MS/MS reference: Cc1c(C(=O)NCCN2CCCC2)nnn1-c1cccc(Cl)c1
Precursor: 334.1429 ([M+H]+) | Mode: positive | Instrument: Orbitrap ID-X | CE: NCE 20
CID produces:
mz[72.0442] = 33 "C3H6NO+"
mz[72.0805] = 42 "C4H10N+"
mz[84.0805] = 28 "C5H10N+"
mz[98.0962] = 190 "C6H12N+"
mz[141.1021] = 100 "C7H13N2O+"
mz[155.1178] = 24
mz[164.0261] = 58
mz[192.0210] = 123
mz[235.0633] = 92
mz[263.0695] = 979 "C12H12ClN4O+"
mz[334.1431] = 1000 "C16H21ClN5O+"
